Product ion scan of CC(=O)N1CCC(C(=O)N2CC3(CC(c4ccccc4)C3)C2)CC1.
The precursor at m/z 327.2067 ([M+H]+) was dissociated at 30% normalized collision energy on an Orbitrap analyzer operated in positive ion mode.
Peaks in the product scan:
{"mz": [84.081,91.054,112.075,126.091,129.070,154.086,157.101,174.128,285.196,327.207],
 "intensity": [16,7,100,28,15,16,13,19,5,27],
 "ann": ["C5H10N+","C7H7+","C6H10NO+","C7H12NO+","C10H9+","C8H12NO2+","C12H13+","C12H16N+","C18H25N2O+","C20H27N2O2+"]}
